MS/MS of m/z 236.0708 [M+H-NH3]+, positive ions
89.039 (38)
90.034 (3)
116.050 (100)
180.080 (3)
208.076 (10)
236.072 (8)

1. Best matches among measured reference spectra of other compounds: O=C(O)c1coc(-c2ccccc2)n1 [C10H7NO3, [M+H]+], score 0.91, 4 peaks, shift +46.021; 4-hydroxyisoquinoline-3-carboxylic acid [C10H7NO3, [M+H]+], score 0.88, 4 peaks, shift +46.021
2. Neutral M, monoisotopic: 252.0899
3. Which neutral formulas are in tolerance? C15H12N2O2 (+0.8 ppm), C13H17O3P (-5.8 ppm), C7H17ClN6S (-9.2 ppm); 19 CHNOPSFCl formulas within 10 ppm
4. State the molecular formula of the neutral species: C15H12N2O2
5. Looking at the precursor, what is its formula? C15H10NO2+
6. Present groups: amide, nitrile, benzene ring
7. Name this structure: 4-[(2-cyanophenyl)methoxy]benzamide
8. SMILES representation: N#Cc1ccccc1COc1ccc(C(N)=O)cc1
9. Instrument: Bruker timsTOF Pro 2
10. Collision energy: 20/40/60 eV combined
11. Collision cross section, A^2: 150.7
